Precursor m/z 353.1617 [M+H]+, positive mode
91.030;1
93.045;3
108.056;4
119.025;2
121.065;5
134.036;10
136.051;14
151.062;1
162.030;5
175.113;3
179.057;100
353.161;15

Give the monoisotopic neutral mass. 352.1535
Which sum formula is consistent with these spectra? C19H20N4O3
Candidate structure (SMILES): COc1ccc(C2(NC(=O)c3cnc4[nH]c(=O)[nH]c4c3)CCCC2)cc1
Which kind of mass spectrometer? Bruker timsTOF Pro 2
Collision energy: 20/40/60 eV combined
CCS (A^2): 193.1
